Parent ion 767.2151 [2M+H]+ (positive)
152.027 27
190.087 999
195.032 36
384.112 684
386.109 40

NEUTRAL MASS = 383.1037
FORMULA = C20H18ClN3O3
FRAGMENTS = 195.032 C9H8ClN2O+, 190.087 C11H12NO2+
SMILES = CC(NC(=O)c1cc2cc(Cl)ccc2[nH]1)c1cccc(N2CCOC2=O)c1
INSTRUMENT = Bruker timsTOF Pro 2
COLLISION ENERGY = stepped 20/40/60 eV
CCS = 259.7
